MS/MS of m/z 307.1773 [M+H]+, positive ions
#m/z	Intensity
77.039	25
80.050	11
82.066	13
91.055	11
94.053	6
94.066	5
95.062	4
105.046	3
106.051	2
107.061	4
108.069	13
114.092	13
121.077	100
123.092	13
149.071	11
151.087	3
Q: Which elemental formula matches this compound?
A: C15H22N4O3
Q: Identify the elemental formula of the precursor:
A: C15H23N4O3+
Q: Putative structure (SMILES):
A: CCc1nnc(C)cc1C(=O)N1CCCC1(COC)C(N)=O
Q: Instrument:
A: Bruker timsTOF Pro 2
Q: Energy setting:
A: 60 eV
Q: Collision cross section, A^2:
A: 173.0
